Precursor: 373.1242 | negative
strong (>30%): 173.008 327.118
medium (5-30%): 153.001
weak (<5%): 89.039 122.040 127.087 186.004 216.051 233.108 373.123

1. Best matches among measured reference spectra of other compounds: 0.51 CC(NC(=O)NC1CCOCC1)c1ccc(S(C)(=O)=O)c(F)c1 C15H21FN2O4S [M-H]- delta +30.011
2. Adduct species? [M+HCOO]-
3. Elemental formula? C15H21FN2O3S
4. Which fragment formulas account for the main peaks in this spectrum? 327.118 C15H20FN2O3S-; 216.051 C9H11FNO2S-; 173.008 C7H6FO2S-; 153.001 C7H5O2S-
5. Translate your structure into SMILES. Fc1cc(C(C)NC(=O)NCC2CCC2)ccc1S(C)(=O)=O
6. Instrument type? Bruker timsTOF Pro 2
7. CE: stepped 20/40/60 eV
8. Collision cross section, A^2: 188.7
